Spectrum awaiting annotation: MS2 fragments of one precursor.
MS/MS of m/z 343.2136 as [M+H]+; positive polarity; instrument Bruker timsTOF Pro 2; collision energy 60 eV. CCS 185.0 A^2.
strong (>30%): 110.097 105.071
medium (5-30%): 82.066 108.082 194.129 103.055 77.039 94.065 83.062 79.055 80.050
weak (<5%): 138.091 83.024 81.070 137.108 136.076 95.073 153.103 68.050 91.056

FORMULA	C19H26N4O2
SMILES	C1C(c2nc(C)no2)CCCN1C(C)C(=O)NC(C)c1ccccc1
